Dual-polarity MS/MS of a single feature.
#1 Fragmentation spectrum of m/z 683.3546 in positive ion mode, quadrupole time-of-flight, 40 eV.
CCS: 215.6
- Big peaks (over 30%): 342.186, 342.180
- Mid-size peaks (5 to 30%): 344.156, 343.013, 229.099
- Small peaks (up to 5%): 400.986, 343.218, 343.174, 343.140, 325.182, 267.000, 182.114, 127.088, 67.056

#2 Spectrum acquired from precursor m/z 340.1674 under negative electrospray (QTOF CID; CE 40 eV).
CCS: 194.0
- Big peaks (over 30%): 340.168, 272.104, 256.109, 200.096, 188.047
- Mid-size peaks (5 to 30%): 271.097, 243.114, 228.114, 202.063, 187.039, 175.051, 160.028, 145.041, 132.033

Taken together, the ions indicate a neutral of 341.1737 from 683.3546 as [2M+H]+; 341.1747 from 340.1674 as [M-H]-.
What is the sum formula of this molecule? C19H23N3O3
Which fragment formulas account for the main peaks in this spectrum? from the [M-H]- precursor, 272.104 C14H14N3O3-, 256.109 C14H14N3O2-, 200.096 C12H12N2O-, 188.047 C9H6N3O2-, 132.033 C7H4N2O-
Suggested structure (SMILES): O=C(c1ccc2c(c1)[nH]c(=O)n2C1CCCC1)N1CC(O)(C2CC2)C1
